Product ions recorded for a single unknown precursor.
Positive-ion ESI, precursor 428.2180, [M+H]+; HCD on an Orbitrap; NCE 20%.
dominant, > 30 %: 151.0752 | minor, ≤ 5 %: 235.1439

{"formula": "C23H29N3O5", "groups": "lactam, methoxy, urea, benzene ring", "smiles": "c1(CNC(=O)NCC2CC(=O)N(c3ccc(OCC)cc3)C2)ccc(OC)c(OC)c1"}
